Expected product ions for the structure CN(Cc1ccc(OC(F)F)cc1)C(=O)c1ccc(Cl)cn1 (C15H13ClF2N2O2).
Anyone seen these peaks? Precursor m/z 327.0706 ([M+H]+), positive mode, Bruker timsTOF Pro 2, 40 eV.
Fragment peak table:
98.982 : 18%
107.049 : 100% [C7H7O+]
109.077 : 32%
128.109 : 37%
157.048 : 29%
